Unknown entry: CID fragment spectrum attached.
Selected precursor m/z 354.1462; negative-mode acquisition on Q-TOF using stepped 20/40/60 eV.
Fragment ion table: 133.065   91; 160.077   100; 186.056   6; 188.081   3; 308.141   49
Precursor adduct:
[M+HCOO]-
State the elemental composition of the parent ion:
C19H20N3O4-
Write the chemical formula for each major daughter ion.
308.141 C18H18N3O2-, 160.077 C10H10NO-, 133.065 C9H9O-
So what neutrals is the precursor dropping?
CH2O2 (formic acid from the adduct) to 308.141
Which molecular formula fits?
C18H19N3O2
rdbe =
11
Structure, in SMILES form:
Cc1ccc(CNC(=O)NCc2oc3ccccc3c2C)cn1
